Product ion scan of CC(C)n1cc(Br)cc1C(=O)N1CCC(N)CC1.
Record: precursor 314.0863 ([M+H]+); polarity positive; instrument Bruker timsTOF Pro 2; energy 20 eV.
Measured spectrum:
strong (>30%): 213.987 [C8H9BrNO+]
medium (5-30%): 127.087 [C6H11N2O+] 171.940 [C5H3BrNO+] 200.008 314.087 [C13H21BrN3O+]
